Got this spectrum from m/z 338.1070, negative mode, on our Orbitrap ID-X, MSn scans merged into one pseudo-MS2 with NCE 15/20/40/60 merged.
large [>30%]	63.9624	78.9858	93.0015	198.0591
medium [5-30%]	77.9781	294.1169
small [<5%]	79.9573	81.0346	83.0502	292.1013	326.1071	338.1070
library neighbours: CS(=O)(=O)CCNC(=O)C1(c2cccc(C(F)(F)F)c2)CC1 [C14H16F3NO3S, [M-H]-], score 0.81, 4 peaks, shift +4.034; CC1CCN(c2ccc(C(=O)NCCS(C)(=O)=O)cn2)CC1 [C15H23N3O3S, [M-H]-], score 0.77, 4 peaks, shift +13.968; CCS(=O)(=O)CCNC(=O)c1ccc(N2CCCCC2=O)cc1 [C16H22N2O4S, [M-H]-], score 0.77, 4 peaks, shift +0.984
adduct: [M-H]-
formula: C16H21NO5S
fragments: 198.0591 C9H12NO2S-, 78.9858 CH3O2S-, 63.9624 O2S-
smiles: CS(=O)(=O)CCc1ccc(NC(=O)C2(C(=O)O)CCCC2)cc1
